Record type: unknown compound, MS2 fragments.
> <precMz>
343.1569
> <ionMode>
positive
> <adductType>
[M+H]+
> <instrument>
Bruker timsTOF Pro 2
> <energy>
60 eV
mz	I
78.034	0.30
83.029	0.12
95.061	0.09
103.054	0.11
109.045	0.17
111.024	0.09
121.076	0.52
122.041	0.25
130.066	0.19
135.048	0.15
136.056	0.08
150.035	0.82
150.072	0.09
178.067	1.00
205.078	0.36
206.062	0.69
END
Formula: C18H19FN4O2
Smiles: O=C(NCCNc1ccccn1)c1cc(N2CCCC2=O)ccc1F
